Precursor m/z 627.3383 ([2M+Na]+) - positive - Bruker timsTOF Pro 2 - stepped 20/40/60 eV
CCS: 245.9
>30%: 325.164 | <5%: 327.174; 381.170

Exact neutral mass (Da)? 302.1743
Q: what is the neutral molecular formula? C16H22N4O2
Ion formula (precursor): C32H44N8NaO4+
RDB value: 8
